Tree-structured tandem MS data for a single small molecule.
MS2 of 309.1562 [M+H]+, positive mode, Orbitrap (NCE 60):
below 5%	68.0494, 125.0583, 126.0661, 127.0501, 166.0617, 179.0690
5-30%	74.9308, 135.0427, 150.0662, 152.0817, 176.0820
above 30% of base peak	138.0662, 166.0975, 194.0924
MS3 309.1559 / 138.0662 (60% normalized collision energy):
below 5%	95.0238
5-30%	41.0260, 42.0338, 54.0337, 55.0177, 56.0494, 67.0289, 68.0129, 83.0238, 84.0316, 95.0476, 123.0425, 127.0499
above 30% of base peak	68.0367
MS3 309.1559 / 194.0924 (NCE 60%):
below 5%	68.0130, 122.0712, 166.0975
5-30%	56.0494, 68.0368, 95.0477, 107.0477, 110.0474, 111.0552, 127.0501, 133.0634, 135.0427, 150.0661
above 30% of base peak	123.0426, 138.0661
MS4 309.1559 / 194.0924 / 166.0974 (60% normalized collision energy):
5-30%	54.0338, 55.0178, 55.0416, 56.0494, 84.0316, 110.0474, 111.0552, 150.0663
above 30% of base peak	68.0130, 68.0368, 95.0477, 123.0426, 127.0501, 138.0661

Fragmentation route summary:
C14H21N4O4+, minus C8H13NO3 gives C6H8N3O+
C14H21N4O4+, minus C5H9NO2 gives C9H12N3O2+, minus CO gives C8H12N3O+
Empirical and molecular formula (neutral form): C14H20N4O4. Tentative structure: C(=O)(C1CN(c2ncc(OC)cn2)CCO1)N1CCOCC1. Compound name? 4-(5-methoxypyrimidin-2-yl)-2-(morpholine-4-carbonyl)morpholine.
